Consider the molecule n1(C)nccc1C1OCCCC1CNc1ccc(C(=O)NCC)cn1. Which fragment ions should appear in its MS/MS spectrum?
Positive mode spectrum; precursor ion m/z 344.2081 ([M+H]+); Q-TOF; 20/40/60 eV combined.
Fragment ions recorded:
78.034, 170; 95.061, 94
105.045, 103; 106.029, 50
107.061, 60; 121.077, 58
122.083, 44; 133.040, 671
135.055, 123; 149.072, 54
150.067, 54; 167.118, 786
178.098, 806; 179.106, 140
299.151, 999; 344.208, 308
CCS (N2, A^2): 179.3
